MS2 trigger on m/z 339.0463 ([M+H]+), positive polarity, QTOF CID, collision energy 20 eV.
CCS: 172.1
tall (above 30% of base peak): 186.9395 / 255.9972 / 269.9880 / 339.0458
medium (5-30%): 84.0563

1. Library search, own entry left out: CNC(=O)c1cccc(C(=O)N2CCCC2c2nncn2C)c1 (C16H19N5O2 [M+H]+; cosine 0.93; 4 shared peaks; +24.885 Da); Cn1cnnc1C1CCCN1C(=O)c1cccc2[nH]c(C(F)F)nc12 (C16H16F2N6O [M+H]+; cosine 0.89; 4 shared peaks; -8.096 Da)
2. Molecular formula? C13H15BrN4O2
3. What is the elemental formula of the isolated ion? C13H16BrN4O2+
4. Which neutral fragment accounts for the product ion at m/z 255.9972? C3H5N3
5. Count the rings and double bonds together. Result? 8
6. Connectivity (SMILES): Cc1oc(Br)cc1C(=O)N1CCCC1c1nncn1C
7. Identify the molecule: 3-[1-(5-bromo-2-methylfuran-3-carbonyl)pyrrolidin-2-yl]-4-methyl-4H-1,2,4-triazole
